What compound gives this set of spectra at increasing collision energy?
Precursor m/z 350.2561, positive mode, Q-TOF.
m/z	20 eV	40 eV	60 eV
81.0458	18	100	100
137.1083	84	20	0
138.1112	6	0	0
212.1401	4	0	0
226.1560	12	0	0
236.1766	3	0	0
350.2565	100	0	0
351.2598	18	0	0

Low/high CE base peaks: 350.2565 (C18H32N5O2+) / 81.0458 (C4H5N2+).
- Which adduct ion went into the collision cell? [M+H]+
- Determine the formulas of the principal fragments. 226.1560 C11H20N3O2+; 137.1083 C8H13N2+; 81.0458 C4H5N2+
- Composition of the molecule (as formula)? C18H31N5O2
- Annotated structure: COC1CNC(C(=O)N2CCN(Cc3cnn(C(C)(C)C)c3)CC2)C1
